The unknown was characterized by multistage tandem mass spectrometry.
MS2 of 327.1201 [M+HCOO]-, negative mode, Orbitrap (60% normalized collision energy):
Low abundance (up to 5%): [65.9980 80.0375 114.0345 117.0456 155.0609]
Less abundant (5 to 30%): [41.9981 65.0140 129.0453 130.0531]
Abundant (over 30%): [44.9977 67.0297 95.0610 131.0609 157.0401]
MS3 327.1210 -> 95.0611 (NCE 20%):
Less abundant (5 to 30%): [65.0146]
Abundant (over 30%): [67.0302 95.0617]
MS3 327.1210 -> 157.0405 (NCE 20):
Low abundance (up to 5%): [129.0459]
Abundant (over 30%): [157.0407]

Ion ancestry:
C15H15N6O3- -(C10H8N4O3)-> C5H7N2-
FORMULA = C14H14N6O
SMILES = c1c(C(=O)Nc2ccc(-n3ccnn3)cc2)cnn1CC
